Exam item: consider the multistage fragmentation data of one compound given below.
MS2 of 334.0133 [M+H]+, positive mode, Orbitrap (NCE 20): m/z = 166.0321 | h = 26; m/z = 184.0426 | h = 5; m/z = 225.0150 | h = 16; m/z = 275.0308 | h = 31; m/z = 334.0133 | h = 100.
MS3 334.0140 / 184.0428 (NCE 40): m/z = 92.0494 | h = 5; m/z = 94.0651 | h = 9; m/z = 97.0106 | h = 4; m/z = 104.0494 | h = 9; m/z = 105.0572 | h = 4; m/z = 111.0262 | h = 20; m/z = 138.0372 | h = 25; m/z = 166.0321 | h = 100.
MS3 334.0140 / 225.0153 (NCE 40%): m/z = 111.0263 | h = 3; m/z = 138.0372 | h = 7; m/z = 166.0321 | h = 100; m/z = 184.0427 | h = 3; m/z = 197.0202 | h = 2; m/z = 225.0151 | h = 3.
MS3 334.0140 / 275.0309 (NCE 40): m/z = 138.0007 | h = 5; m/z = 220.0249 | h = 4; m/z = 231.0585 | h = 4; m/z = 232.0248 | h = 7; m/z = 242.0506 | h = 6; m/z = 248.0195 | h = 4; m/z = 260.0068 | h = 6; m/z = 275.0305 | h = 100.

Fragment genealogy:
C14H12N3OS3+, minus C5H3NS gives C9H9N2OS2+
C14H12N3OS3+, minus CHNS gives C13H11N2OS2+
Give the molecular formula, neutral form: C14H11N3OS3
What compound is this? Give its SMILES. Cc1sc2nc3n(c(=O)c2c1C)N=C(c1cccs1)CS3
